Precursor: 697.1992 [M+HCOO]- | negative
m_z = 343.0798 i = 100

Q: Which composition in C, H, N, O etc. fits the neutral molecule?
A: C30H36O16
Q: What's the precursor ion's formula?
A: C31H37O18-
Q: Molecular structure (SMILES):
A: O(c1cc(O)c2c(=O)cc(-c3cc(OC)c(OC)c(OC)c3)oc2c1)C1OC(COC2OC(C)C(O)C(O)C2O)C(O)C(O)C1O
Q: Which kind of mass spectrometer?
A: Orbitrap ID-X
Q: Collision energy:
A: NCE 15
